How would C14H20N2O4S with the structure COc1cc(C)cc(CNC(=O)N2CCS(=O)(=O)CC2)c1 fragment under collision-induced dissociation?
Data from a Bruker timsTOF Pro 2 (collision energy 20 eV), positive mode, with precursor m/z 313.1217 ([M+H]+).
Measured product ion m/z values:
178.087 40
147.082 4
141.103 5
138.038 5
136.043 45
135.082 100
CCS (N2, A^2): 245.0
